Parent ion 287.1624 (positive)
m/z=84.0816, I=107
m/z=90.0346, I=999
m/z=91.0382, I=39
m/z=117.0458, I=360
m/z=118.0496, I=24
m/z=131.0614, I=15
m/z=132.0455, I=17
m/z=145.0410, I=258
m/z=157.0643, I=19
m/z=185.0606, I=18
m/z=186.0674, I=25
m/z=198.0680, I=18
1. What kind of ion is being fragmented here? [M+H]+
2. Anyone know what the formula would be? C14H18N6O
3. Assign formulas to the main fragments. 90.0346 C6H4N+; 84.0816 C5H10N+
4. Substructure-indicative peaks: 84.0816 = tetrahydropyridinium (piperidine type)
5. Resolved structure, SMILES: CNC1CCCN(C(=O)c2ccccc2-n2cnnn2)C1
6. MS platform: Bruker timsTOF Pro 2
7. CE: 60 eV
8. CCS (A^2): 160.9
